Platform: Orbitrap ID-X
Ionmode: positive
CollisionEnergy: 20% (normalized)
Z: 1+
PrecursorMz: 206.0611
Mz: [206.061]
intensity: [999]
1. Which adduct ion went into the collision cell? [M+H]+
2. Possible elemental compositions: C11H8FNO2 (-0.4 ppm), C6H9ClFN5 (+3.8 ppm), C6H11F4NS (-4.9 ppm)
3. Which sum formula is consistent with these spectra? C11H8FNO2
